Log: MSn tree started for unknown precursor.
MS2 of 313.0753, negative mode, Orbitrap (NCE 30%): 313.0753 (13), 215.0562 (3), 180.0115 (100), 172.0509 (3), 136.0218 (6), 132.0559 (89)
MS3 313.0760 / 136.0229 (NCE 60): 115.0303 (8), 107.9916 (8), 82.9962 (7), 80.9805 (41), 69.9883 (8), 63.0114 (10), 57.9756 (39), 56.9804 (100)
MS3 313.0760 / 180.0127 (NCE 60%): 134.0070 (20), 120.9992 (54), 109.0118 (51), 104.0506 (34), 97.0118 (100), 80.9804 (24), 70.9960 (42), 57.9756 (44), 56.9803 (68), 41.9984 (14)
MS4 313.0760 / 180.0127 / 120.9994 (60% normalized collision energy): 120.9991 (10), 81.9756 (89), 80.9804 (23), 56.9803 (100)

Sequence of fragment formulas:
C15H13N4O2S-, minus C8H7N3O2 gives C7H6NS-
C15H13N4O2S-, minus C7H7N3 gives C8H6NO2S-, minus C2H3O2 gives C6H3NS-
adduct: [M-H]-
formula: C15H14N4O2S
smiles: Cc1ccsc1C(=O)NCC(=O)Nc1nc2ccccc2[nH]1
name: N-(1H-1,3-BENZODIAZOL-2-YL)-2-[(3-METHYLTHIOPHEN-2-YL)FORMAMIDO]ACETAMIDE
